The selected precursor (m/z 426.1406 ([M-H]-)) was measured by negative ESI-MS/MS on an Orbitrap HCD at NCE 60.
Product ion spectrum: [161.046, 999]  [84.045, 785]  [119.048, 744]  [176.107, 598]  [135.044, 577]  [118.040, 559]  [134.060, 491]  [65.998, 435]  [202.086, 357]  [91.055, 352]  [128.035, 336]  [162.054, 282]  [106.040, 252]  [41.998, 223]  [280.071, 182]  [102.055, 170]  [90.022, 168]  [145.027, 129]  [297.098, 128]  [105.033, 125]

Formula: C20H21N5O6
Notes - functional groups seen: carboxylic acid, amide, aniline nitrogen, benzene ring, pyrimidine
In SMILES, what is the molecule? Nc1nc(=O)c2c(CCc3ccc(C(=O)NC(CCC(=O)O)C(=O)O)cc3)c[nH]c2[nH]1
